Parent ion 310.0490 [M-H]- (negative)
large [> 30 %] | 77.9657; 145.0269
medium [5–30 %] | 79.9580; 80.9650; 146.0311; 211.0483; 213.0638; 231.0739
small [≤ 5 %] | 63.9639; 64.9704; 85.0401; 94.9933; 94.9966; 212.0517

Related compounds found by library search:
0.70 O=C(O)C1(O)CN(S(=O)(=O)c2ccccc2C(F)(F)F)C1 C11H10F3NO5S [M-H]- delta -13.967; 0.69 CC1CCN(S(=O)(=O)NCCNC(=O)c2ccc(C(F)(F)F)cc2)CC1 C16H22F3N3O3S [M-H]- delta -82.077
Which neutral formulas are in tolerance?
C13H14FN3OS2 (+0.1 ppm), C10H12F3N3O3S (+3.6 ppm), C7H16F3N3O3S2 (-7.2 ppm), C13H9N7OS (-8.5 ppm); 67 CHNOPSFCl formulas within 10 ppm
Molecular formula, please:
C10H12F3N3O3S
Assign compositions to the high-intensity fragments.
231.0739 C10H10F3N2O-, 211.0483 C10H6F3N2-, 145.0269 C7H4F3-, 79.9580 O3S-, 77.9657 NO2S-
Going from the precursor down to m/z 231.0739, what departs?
HNO2S
Which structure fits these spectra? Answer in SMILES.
NS(=O)(=O)NCCNC(=O)c1ccc(C(F)(F)F)cc1
MS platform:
Bruker timsTOF Pro 2
Energy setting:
40 eV
CCS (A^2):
163.2
